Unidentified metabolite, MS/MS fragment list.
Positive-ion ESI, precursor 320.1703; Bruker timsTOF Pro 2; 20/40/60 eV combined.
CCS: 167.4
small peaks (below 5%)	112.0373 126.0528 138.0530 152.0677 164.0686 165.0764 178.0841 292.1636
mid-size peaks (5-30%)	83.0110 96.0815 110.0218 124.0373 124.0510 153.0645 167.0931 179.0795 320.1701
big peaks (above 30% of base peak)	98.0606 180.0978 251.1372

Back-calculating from [M+H]+, 320.1703 - 1.0073 yields a neutral mass of 319.1630 Da.
Only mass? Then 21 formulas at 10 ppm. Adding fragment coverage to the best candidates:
C14H25NO7 -0.2 ppm, 93%
C15H29NO2S2 -3.0 ppm, 98%
C13H20F3N5O +3.2 ppm, 100%
C15H26FNO3S +4.0 ppm, 94%
C10H21N7O5 +8.2 ppm, 87%
With C13H20F3N5O, the peak at m/z 126.0528 becomes C4H7F3N+; with C15H29NO2S2 it stays unassigned.
Assigned: C13H20F3N5O; ppm error +3.2; rings + double bonds 5.
Here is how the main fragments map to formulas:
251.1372 C11H18F3N2O+, loss of C2H3N3
180.0978 C8H13F3N+, loss of C5H8N4O
179.0795 C7H10F3N2+, loss of C6H11N3O
110.0218 C3H3F3N+, loss of C10H18N4O
98.0606 C5H8NO+, loss of C8H13F3N4
Here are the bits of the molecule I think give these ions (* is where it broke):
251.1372 *CCC(=O)N1CCN(CC(F)(F)F)CC1(C)C
180.0978 *CCN(CC(*)(C)C)CC(F)(F)F
It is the C13H20F3N5O compound drawn as CC1(C)CN(CC(F)(F)F)CCN1C(=O)CCn1ccnn1.
